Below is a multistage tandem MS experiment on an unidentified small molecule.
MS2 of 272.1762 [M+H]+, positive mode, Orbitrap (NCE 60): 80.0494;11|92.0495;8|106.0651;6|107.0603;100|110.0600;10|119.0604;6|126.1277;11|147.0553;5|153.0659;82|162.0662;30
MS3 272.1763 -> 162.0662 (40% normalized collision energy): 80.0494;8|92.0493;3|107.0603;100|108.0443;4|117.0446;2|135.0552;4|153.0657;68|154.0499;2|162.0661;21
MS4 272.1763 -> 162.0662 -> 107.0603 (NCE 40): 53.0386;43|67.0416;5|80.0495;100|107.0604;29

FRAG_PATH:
C16H22N3O+ -(C8H14)-> C8H8N3O+ -(C2HNO)-> C6H7N2+
- Formula: C16H21N3O
- Structure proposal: CC1(C)CCC(NC(=O)c2ccc3cncn3c2)CC1
